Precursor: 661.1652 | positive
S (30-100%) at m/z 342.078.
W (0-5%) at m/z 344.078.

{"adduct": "[2M+Na]+", "formula": "C16H17NO4S", "fragments": "342.078 C16H17NNaO4S+", "instrument": "Bruker timsTOF Pro 2", "collision_energy": "40 eV", "ccs": "243.7"}
